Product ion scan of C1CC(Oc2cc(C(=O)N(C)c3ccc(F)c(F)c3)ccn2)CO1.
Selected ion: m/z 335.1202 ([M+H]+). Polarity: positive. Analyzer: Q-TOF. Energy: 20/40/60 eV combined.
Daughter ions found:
{"x": [71.0491, 95.0368, 122.0240, 142.0469, 170.0415, 247.0680, 265.0791, 335.1207], "abundance": [5, 22, 4, 12, 4, 7, 100, 20]}
